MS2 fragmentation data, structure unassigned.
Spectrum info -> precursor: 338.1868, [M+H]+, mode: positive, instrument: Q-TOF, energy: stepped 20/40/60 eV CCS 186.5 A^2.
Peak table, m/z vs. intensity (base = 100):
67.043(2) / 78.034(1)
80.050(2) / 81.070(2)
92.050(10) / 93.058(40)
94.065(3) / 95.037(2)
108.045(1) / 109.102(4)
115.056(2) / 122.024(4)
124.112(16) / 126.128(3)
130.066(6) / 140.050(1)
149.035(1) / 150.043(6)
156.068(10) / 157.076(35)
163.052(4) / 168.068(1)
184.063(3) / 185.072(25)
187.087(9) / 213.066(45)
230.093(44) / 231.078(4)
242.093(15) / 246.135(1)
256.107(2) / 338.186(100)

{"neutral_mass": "337.1790", "precursor_ion": "C20H24N3O2+", "fragments": "230.093 C12H12N3O2+; 213.066 C12H9N2O2+; 93.058 C6H7N+", "formula": "C20H23N3O2", "rdbe": "11", "groups": "amide; pyridine", "smiles": "O=C(NC1CC12CCCCC2)c1ncccc1OCc1ccncc1"}
